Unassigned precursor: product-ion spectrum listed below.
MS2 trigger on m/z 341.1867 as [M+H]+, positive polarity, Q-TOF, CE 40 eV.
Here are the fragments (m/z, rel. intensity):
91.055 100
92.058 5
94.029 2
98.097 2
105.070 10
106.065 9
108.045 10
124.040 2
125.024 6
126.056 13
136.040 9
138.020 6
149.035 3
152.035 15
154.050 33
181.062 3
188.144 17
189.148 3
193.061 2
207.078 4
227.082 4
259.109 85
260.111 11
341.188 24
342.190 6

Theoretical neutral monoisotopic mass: 340.1787
Precursor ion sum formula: C20H25N2O3+
Dominant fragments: 259.109 C14H15N2O3+; 188.144 C13H18N+; 154.050 C7H8NO3+; 152.035 C7H6NO3+; 91.055 C7H7+
What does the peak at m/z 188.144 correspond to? C13H18N+
Proposed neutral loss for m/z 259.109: C6H10
What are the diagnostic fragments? 91.055 = benzyl/tropylium
Provide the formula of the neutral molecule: C20H24N2O3
Rings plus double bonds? 10
Can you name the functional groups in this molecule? amide, methoxy, benzene ring, pyridine
Can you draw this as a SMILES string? COc1cc(=O)[nH]cc1C(=O)N(Cc1ccccc1)C1CCCCC1
